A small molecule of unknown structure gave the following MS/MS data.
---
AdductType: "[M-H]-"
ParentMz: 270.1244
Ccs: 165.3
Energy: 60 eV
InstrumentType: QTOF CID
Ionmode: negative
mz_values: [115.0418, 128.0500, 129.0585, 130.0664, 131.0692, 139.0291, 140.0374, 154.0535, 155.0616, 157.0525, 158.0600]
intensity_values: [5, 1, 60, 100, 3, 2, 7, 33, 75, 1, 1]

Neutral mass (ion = [M-H]-): 270.1244 + 1.0073 = 271.1317 Da.
20 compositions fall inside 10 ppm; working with C15H17N3O2 (-1.5 ppm; RDBE 9).
Annotated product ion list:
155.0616 C10H7N2-, loss of C5H9NO2
154.0535 C10H6N2-, loss of C5H10NO2
140.0374 C9H4N2-, loss of C6H12NO2
130.0664 C9H8N-, loss of C6H8N2O2
129.0585 C9H7N-, loss of C6H9N2O2
Assigned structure c12ccc(C)cc1cc(C(=O)N1CCCC1C(N)=O)[nH]2; molecular formula C15H17N3O2.
